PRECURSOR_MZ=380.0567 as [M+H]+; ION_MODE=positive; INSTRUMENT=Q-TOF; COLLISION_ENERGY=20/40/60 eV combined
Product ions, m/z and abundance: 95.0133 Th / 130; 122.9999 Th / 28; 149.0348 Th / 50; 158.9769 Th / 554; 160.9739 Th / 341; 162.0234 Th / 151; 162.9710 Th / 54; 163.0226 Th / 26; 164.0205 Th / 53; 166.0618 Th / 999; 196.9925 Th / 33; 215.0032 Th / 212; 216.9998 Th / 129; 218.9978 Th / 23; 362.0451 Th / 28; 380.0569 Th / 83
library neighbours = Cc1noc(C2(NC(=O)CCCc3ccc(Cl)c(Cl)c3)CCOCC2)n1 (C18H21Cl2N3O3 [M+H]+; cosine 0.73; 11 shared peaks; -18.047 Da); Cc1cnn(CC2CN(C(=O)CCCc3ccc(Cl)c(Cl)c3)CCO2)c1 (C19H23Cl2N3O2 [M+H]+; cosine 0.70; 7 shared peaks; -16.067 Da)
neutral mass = 379.0490
formula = C17H15Cl2N3O3
fragments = 215.0032 C10H9Cl2O+; 166.0618 C7H8N3O2+; 158.9769 C7H5Cl2+
smiles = O=C(CCCc1ccc(Cl)c(Cl)c1)NCc1noc(-c2ccco2)n1
name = 4-(3,4-dichlorophenyl)-N-{[5-(furan-2-yl)-1,2,4-oxadiazol-3-yl]methyl}butanamide
